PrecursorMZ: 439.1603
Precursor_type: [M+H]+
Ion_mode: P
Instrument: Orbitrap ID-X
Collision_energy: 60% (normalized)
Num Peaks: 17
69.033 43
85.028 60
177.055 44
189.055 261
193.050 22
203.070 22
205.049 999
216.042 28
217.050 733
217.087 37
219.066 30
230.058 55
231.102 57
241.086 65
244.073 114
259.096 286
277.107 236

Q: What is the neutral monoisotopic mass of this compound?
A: 438.1526
Q: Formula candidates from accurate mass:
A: C21H26O10 (+1.0 ppm), C13H30N2O12S (+2.5 ppm), C28H20F2N2O (-3.1 ppm), C13H30ClF2N6O2PS (-3.4 ppm); 125 CHNOPSFCl formulas within 5 ppm
Q: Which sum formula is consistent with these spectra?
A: C21H26O10
Q: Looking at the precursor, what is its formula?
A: C21H27O10+
Q: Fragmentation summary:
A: 259.096 C15H15O4+, 217.050 C12H9O4+, 205.049 C11H9O4+
Q: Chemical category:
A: 1-benzopyrans
Q: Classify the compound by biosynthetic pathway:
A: Polyketides / Chromanes / Chromones
Q: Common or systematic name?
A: Monnieriside g
Q: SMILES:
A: OCC1OC(OC(C)(C)C2Cc3c(cc4oc(C)cc(=O)c4c3O)O2)C(O)C(O)C1O
